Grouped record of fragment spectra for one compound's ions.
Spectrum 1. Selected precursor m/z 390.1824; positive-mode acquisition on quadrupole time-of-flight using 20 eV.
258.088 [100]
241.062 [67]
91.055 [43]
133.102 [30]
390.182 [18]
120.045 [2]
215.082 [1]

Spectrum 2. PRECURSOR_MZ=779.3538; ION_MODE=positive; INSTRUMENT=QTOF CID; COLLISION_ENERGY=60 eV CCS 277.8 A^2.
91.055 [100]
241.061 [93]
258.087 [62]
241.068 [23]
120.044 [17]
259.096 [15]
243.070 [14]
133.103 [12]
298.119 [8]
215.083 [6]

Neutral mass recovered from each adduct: 389.1751 from 390.1824 as [M+H]+; 389.1733 from 779.3538 as [2M+H]+.
Q: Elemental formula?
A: C23H23N3O3
Q: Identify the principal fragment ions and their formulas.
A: from the [2M+H]+ precursor, 258.087 C13H12N3O3+; 241.061 C13H9N2O3+; 133.103 C10H13+; 120.044 C7H6NO+; 91.055 C7H7+
Q: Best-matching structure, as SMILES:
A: CCCC(NC(=O)c1ccc(NC(=O)c2ccc(=O)[nH]c2)cc1)c1ccccc1
